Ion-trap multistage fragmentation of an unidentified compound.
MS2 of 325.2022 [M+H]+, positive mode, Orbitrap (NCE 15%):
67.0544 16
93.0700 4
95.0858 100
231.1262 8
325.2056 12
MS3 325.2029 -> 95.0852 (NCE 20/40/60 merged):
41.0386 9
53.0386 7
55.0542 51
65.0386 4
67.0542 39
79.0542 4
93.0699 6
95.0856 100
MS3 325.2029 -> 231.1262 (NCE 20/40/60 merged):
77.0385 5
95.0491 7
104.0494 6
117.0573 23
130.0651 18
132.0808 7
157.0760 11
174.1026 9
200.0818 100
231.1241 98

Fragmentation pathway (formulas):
C19H25N4O+ -(C12H14N4O)-> C7H11+
formula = C19H24N4O
smiles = Cc1cn(-c2ccccc2)nc1NC(=O)N(C)C(C1CC1)C1CC1
